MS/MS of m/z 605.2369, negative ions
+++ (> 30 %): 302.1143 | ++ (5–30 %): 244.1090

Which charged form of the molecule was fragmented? [2M-H]-
Deduce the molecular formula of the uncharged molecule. C15H17N3O4
Assigned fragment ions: 302.1143 C15H16N3O4-; 244.1090 C13H14N3O2-
Propose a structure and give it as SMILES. CCc1cc(C(=O)N(C)c2ccc(OCC(=O)O)cc2)n[nH]1
Instrument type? Bruker timsTOF Pro 2
Energy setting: 20 eV
Collision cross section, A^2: 236.8
